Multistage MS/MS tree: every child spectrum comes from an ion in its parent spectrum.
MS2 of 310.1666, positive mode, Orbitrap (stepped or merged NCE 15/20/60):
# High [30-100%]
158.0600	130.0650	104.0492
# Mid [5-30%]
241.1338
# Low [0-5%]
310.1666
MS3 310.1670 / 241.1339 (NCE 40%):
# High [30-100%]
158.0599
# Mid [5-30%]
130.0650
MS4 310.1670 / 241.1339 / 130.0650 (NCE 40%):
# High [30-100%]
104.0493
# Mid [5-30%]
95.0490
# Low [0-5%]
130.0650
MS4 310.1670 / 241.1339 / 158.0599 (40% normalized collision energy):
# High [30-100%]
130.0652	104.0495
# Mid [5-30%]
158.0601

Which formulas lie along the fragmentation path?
C17H20N5O+, minus C2H3N3 gives C15H17N2O+, minus C6H9NO gives C9H8N+
C17H20N5O+, minus C2H3N3 gives C15H17N2O+, minus C5H9N gives C10H8NO+
adduct	[M+H]+
formula	C17H19N5O
smiles	c1ccc(-c2ncc(CN3CCCC(n4cncn4)C3)o2)cc1
